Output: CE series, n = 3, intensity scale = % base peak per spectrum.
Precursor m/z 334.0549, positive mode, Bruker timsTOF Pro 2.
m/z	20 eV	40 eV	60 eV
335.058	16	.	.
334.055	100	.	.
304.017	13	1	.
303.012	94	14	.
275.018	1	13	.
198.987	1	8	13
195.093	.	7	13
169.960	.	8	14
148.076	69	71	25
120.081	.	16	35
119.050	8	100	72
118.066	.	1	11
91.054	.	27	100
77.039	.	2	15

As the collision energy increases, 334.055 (C15H17BrN3O+) gives way to 91.054 (C7H7+) as the dominant ion.
Adduct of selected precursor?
[M+H]+
Annotate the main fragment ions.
303.012 C14H12BrN2O+, 275.018 C13H12BrN2+, 198.987 C7H8BrN2+, 195.093 C13H11N2+, 169.960 C6H5BrN+, 148.076 C9H10NO+, 120.081 C8H10N+, 119.050 C8H7O+
Elemental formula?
C15H16BrN3O
Please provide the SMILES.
c1ccc(C(=O)NC)cc1CNc1ncc(C)cc1Br
